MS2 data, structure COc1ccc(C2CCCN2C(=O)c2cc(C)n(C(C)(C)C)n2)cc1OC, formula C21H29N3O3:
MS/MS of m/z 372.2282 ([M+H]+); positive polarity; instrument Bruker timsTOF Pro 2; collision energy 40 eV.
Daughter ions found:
mz,intensity
70.065,13
109.040,100
121.065,6
131.086,3
137.060,4
138.066,3
144.057,3
145.065,3
149.060,5
151.078,3
159.081,6
160.089,37
165.103,3
176.084,9
178.098,12
191.107,90
CCS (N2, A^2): 193.8
